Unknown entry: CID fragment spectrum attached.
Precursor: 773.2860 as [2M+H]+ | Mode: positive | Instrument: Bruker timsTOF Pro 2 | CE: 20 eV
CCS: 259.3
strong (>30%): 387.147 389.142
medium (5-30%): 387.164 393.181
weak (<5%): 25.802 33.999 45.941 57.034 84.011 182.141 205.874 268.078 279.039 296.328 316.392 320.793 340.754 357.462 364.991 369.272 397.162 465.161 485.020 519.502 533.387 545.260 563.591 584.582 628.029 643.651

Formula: C21H23ClN2O3
Smiles: c1(C(=O)N2CCCC(Oc3ccccc3Cl)C2)cc2c([nH]c1=O)CCCC2
